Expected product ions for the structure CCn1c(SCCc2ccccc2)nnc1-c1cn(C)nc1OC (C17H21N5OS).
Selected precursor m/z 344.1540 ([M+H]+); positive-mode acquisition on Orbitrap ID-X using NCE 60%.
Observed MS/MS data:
#m/z (Th), RelativeIntensity %
79.0538, 13
100.0753, 36
103.0538, 9
105.0694, 94
138.0658, 36
197.0363, 31
212.0600, 100
240.0913, 55
